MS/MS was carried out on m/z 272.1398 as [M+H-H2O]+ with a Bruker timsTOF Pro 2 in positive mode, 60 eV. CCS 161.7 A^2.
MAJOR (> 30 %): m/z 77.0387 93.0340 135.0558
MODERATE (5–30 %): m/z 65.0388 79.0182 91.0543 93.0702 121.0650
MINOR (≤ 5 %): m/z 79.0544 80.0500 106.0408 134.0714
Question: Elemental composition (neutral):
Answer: C15H19N3O3
Question: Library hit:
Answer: rac-(1R,2S,3R,4S)-3-{4H,5H,6H-pyrrolo[1,2-b]pyrazole-2-amido}bicyclo[2.2.1]heptane-2-carboxylic acid
Question: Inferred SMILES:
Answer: O=C(NC1C2CCC(C2)C1C(=O)O)c1cc2n(n1)CCC2
